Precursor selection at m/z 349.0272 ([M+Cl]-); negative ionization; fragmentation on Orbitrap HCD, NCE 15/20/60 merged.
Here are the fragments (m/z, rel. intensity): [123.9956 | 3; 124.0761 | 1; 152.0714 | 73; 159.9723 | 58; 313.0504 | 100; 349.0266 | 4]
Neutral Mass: 314.0589
Precursor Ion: C14H16Cl3N2O2-
Fragments: 313.0504 C14H15Cl2N2O2-, 159.9723 C6H4Cl2N-, 152.0714 C8H10NO2-, 123.9956 C6H3ClN-
Neutral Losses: ClH (hydrogen chloride) to 313.0504
Formula: C14H16Cl2N2O2
Rdbe: 7
Groups: amide, benzene ring, aryl chloride
Name: Lu AF21934
Smiles: NC(=O)C1CCCCC1C(=O)Nc1ccc(Cl)c(Cl)c1
